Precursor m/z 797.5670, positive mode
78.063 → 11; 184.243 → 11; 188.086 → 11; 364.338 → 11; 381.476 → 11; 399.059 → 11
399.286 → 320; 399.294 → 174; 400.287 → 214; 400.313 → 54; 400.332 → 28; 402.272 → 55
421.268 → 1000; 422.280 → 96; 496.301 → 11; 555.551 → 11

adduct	[2M+H]+
formula	C22H34N6O
instrument	Bruker timsTOF Pro 2
collision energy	20 eV
ccs	281.5
